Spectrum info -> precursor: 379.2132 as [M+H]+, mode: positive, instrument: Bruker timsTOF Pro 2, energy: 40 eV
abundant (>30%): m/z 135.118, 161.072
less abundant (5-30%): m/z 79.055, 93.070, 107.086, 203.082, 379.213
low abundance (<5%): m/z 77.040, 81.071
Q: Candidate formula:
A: C22H26N4O2
Q: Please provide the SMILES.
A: Cc1[nH]c(=O)c(C#N)c(C)c1CCc1nc(C23CC4CC(CC(C4)C2)C3)no1
